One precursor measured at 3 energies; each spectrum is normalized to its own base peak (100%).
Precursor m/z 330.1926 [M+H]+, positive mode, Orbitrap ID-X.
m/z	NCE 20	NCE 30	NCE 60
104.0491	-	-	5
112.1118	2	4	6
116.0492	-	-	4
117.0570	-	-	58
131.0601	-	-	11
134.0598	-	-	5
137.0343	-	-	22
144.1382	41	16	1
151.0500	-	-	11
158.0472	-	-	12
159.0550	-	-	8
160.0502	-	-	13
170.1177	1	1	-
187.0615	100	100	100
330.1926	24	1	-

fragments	187.0615 C9H7N4O+; 160.0502 C8H6N3O+; 144.1382 C8H18NO+
formula	C17H23N5O2
smiles	n1cc(NC(=O)N2CCC(C)(COC)CC2)ccc1-n1cccn1
